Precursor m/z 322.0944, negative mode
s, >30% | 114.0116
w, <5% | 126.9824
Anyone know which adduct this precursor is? [M-H]-
What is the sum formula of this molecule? C13H17ClF3N3O
Identify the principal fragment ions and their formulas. 126.9824 C5H2ClNO-; 114.0116 C5H5ClN-
Which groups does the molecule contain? amide; tertiary amine; piperidine; trifluoromethyl; aryl chloride
Best-matching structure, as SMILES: Cn1cc(Cl)cc1C(=O)NC1CCCN(CC(F)(F)F)C1
MS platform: Bruker timsTOF Pro 2
CE: 40 eV
CCS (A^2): 172.5
